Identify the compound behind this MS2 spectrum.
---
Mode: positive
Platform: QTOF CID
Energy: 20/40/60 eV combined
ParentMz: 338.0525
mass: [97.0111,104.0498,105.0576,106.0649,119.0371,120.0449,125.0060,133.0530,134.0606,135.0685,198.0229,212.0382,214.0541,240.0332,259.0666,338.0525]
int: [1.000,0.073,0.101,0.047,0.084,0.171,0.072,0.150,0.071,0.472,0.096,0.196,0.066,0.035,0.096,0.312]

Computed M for [M+H]+: 338.0525 - 1.0073 = 337.0452
Mass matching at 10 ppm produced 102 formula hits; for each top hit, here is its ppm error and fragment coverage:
C12H16FNO5S2 -0.5 ppm, 100%
C10H10F3N5O3S -1.3 ppm, 100%
C13H9F2N5O2S +2.1 ppm, 100%
C15H15NO4S2 +2.9 ppm, 100%
Tie-break: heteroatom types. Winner C15H15NO4S2 (+2.9 ppm, RDBE 9); runner-up C12H16FNO5S2 needs more element kinds.
Candidate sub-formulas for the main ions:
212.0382 C9H10NO3S+, loss of C6H6OS
135.0685 C8H9NO+, loss of C7H7O3S2
133.0530 C8H7NO+, loss of C7H9O3S2
105.0576 C7H7N+, loss of C8H9O4S2
97.0111 C5H5S+, loss of C10H11NO4S
Likely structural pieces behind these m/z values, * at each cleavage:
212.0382 *N1CCOc2ccc(S(C)(=O)=O)cc21
135.0685 *c1ccc2c(c1)N(*)CCO2
133.0530 *c1ccc2c(c1)N(*)CCO2
97.0111 *Cc1cccs1
Hit: 1-(6-methanesulfonyl-3,4-dihydro-2H-1,4-benzoxazin-4-yl)-2-(thiophen-2-yl)ethan-1-one, C15H15NO4S2, C(=O)(Cc1cccs1)N1CCOc2ccc(S(C)(=O)=O)cc21
